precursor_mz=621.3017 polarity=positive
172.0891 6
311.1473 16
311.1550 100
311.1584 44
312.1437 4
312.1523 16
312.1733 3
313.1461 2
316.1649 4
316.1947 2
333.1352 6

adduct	[2M+H]+
formula	C14H22N4O2S
groups	urea
smiles	C1CC2OC1CC2NC(=O)NCc1nnc(C(C)(C)C)s1
instrument	Bruker timsTOF Pro 2
collision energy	20 eV
